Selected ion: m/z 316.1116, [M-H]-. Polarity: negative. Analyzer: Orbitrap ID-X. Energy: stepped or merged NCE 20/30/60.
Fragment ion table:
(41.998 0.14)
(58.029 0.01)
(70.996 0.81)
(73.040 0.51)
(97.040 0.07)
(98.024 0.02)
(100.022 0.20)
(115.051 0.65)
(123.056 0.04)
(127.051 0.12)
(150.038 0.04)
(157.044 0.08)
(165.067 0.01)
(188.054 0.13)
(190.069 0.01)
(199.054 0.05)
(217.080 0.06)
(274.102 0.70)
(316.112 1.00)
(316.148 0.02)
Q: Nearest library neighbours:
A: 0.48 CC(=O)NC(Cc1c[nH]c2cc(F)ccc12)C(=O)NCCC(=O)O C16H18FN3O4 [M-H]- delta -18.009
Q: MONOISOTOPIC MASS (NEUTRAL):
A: 317.1198
Q: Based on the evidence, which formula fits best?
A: C16H19N3O2S
Q: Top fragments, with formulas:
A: 274.102 C14H16N3OS-, 188.054 C11H10NS-, 157.044 C6H9N2OS-, 127.051 C5H7N2O2-, 115.051 C4H7N2O2-, 100.022 C4H6NS-, 73.040 C2H5N2O-, 41.998 CNO-
Q: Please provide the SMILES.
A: CC(=O)NCC(=O)NCc1sc(-c2ccccc2C)nc1C
